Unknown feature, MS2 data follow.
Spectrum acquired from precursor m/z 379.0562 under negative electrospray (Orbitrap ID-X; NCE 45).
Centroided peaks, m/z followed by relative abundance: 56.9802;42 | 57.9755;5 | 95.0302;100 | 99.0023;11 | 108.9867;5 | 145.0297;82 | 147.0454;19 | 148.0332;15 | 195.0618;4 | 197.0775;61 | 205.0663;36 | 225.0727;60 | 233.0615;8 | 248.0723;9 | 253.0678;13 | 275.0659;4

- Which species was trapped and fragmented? [M-H]-
- So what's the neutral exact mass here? 380.0631
- What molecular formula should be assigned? C20H13FN2O3S
- Top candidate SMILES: O=C1C(=O)N(c2nccs2)C(c2ccccc2F)C1=C(O)c1ccccc1
